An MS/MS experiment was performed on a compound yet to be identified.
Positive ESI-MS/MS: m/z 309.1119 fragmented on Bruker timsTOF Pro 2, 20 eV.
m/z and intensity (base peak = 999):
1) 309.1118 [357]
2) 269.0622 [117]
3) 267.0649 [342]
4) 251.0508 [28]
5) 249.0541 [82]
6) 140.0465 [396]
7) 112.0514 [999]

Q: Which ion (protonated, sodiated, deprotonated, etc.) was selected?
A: [M+H]+
Q: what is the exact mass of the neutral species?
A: 308.1040
Q: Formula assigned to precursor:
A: C14H18ClN4O2+
Q: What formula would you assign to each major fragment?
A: 267.0649 C11H12ClN4O2+, 249.0541 C11H10ClN4O+, 112.0514 C4H6N3O+
Q: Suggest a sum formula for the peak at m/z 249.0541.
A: C11H10ClN4O+
Q: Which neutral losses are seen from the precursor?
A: C3H6 (propene) to 267.0649
Q: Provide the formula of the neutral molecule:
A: C14H17ClN4O2
Q: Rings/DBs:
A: 8
Q: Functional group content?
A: amide, benzene ring, aryl chloride
Q: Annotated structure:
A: CC(C)N(C(=O)Cn1ncn(C)c1=O)c1ccc(Cl)cc1
Q: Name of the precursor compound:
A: N-(4-chlorophenyl)-2-(4-methyl-5-oxo-4,5-dihydro-1H-1,2,4-triazol-1-yl)-N-(propan-2-yl)acetamide
